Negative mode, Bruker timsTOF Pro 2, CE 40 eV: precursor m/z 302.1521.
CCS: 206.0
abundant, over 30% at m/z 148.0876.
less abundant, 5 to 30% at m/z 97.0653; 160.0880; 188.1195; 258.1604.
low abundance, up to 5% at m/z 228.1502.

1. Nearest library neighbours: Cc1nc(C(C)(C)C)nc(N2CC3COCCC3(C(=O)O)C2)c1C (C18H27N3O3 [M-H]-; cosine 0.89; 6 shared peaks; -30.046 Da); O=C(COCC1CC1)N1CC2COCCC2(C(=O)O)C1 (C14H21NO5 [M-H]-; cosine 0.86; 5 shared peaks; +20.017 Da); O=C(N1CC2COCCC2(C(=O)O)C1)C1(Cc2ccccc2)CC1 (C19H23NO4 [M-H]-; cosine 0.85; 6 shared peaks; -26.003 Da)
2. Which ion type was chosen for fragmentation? [M-H]-
3. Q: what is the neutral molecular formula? C16H21N3O3
4. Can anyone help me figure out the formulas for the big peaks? 258.1604 C15H20N3O-; 188.1195 C11H14N3-; 160.0880 C9H10N3-; 148.0876 C8H10N3-; 97.0653 C6H9O-
5. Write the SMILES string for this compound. Cc1cc(N2CC3COCCC3(C(=O)O)C2)nc(C2CC2)n1
